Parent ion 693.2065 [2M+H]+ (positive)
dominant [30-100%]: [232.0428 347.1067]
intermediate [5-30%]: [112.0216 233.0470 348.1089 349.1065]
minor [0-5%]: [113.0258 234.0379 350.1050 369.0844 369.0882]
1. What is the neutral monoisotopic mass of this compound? 346.0987
2. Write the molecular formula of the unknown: C17H18N2O4S
3. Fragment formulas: 232.0428 C12H10NO2S+, 112.0216 C5H6NS+
4. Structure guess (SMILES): Cc1nc(COc2cccc(C(=O)N3CCC(C(=O)O)C3)c2)cs1
5. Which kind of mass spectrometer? Bruker timsTOF Pro 2
6. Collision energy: 40 eV
7. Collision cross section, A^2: 245.9
